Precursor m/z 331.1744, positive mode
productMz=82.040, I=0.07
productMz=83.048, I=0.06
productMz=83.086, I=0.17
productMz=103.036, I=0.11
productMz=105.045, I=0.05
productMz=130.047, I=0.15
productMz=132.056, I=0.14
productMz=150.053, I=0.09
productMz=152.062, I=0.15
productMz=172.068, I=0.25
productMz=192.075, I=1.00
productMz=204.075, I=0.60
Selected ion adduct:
[M+H]+
Formula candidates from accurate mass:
C10H27N4O6P (+0.9 ppm), C15H21F3N4O (+1.1 ppm), C17H27FO3S (+1.9 ppm), C9H24ClFN8O2 (-7.1 ppm), C11H28Cl2N6O (-9.2 ppm); 44 CHNOPSFCl formulas within 10 ppm
Which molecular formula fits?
C15H21F3N4O
Determine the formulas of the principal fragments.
204.075 C8H9F3N3+, 192.075 C7H9F3N3+, 172.068 C7H8F2N3+, 152.062 C7H7FN3+, 132.056 C7H6N3+, 103.036 C5H5F2+, 83.086 C6H11+, 82.040 C3H4N3+
Number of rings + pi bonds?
6
Annotated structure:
O=C(NCc1nnc2n1CCC(C(F)(F)F)C2)C1CCCCC1
Common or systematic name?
N-{[7-(trifluoromethyl)-5H,6H,7H,8H-[1,2,4]triazolo[4,3-a]pyridin-3-yl]methyl}cyclohexanecarboxamide
Instrument:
Bruker timsTOF Pro 2
Which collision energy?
60 eV
CCS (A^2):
178.8
